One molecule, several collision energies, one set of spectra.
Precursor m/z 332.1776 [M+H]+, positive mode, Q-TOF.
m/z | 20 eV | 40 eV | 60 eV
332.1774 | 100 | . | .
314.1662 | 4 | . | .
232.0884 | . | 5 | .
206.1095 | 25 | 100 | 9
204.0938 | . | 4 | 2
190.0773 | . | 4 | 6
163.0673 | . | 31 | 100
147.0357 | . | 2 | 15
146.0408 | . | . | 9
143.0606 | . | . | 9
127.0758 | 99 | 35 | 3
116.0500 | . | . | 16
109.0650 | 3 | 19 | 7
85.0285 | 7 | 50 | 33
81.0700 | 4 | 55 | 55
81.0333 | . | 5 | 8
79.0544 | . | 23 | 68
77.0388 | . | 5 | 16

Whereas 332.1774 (C18H23FN3O2+) is the most intense fragment under gentle conditions, 163.0673 (C9H8FN2+) prevails under harsh ones.
{"fragments": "206.1095 C11H13FN3+; 163.0673 C9H8FN2+; 147.0357 C8H4FN2+; 127.0758 C7H11O2+; 116.0500 C8H6N+; 109.0650 C7H9O+; 85.0285 C4H5O2+; 81.0700 C6H9+", "formula": "C18H22FN3O2", "smiles": "N#Cc1ccc(N2CCN(C(=O)CCC3CCCO3)CC2)c(F)c1"}
